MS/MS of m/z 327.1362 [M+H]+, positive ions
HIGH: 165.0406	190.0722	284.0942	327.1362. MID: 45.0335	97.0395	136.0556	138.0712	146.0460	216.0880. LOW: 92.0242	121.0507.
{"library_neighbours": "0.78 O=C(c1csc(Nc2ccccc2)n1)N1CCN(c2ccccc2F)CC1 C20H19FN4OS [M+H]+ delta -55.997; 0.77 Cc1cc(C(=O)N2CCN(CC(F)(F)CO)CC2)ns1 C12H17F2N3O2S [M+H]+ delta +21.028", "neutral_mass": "326.1291", "candidate_formulas": "C12H20F2N2O6 (-0.1 ppm), C16H15FN6O (-0.7 ppm), C16H23O5P (+1.9 ppm), C11H15F5N6 (+3.3 ppm); 28 CHNOPSFCl formulas within 5 ppm", "formula": "C16H15FN6O", "groups": "amide, aniline nitrogen, benzene ring, piperazine, pyrimidine, aryl fluoride", "smiles": "O=C(c1nc2ncccn2n1)N1CCN(c2ccc(F)cc2)CC1", "instrument": "Orbitrap ID-X, MSn scans merged into one pseudo-MS2", "collision_energy": "stepped or merged NCE 20/30/40/60"}
